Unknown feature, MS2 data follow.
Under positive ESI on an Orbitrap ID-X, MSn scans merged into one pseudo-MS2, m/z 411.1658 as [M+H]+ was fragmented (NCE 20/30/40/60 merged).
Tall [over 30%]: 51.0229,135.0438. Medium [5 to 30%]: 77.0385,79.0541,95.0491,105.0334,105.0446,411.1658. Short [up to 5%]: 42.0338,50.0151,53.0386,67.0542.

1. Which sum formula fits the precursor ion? C21H23N4O5+
2. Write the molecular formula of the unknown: C21H22N4O5
3. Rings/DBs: 13
4. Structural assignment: CC(C)(C)NC(=O)Cn1c(=O)n(Cc2ccc3c(c2)OCO3)c(=O)c2ncccc21
